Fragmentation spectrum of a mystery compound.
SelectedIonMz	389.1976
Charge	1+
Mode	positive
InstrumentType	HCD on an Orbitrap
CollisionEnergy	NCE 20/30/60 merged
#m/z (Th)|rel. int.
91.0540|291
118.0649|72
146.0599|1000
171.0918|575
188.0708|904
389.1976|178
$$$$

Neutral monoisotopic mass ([M+H]+): 389.1976 - 1.0073 = 388.1903 Da
Candidate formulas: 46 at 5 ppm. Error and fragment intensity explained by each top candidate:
C23H24N4O2 +1.0 ppm, 100%
C20H25FN4O3 -1.9 ppm, 100%
C13H22F2N10O2 +2.1 ppm, 100%
C21H29N2O3P -3.2 ppm, 100%
C22H29ClN2O2 -3.7 ppm, 100%
Equal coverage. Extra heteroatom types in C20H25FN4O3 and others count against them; C23H24N4O2 stands (+1.0 ppm, RDBE 14).
Candidate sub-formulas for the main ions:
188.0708 C11H10NO2+, loss of C12H15N3
171.0918 C11H11N2+, loss of C12H14N2O2
146.0599 C9H8NO+, loss of C14H17N3O
118.0649 C8H8N+, loss of C15H17N3O2
91.0540 C7H7+, loss of C16H18N4O2; benzyl/tropylium
Annotated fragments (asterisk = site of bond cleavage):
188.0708 *C(=O)c1ccc2c(c1)CCN2C(C)=O
171.0918 *Cc1nccn1Cc1ccccc1
118.0649 *c1ccc2c(c1)CCN2*
91.0540 *Cc1ccccc1
Everything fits CC(=O)N1CCc2cc(C(=O)N(C)Cc3nccn3Cc3ccccc3)ccc21, a C23H24N4O2 molecule.
